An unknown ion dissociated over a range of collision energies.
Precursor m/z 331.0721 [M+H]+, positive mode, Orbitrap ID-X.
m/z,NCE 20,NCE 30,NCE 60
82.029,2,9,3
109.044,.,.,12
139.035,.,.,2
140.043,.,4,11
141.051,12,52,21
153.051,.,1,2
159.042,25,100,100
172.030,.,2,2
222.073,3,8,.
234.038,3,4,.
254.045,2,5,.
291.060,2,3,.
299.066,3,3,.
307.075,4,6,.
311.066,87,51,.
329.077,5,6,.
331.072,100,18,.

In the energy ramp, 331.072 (C14H14F3N2O2S+) starts as the base peak and 159.042 (C8H6F3+) ends as it.
fragments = 311.066 C14H13F2N2O2S+; 159.042 C8H6F3+; 141.051 C8H7F2+; 140.043 C8H6F2+; 109.044 C7H6F+
formula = C14H13F3N2O2S
smiles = Cn1c(SCc2cccc(C(F)(F)F)c2)cc(=O)n(C)c1=O
